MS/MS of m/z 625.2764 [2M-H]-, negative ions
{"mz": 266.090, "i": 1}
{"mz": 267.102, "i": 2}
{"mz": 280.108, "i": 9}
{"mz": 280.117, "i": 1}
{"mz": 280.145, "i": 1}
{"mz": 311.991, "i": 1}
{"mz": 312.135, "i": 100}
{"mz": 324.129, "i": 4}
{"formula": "C17H19N3O3", "smiles": "o1c(CC)ccc1C(COC)NC(=O)c1ccc2[nH]cnc2c1", "instrument": "Bruker timsTOF Pro 2", "collision_energy": "20/40/60 eV combined", "ccs": "241.8"}
